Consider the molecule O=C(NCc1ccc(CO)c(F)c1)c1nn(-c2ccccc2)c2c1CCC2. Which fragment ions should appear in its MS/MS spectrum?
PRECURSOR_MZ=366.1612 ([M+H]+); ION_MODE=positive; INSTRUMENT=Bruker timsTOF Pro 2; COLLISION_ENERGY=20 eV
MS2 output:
111.0613 4
138.0722 9
139.0565 17
211.0872 100
226.0984 8
228.1141 8
229.1013 5
323.1565 12
348.1513 4
366.1617 51
CCS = 196.7
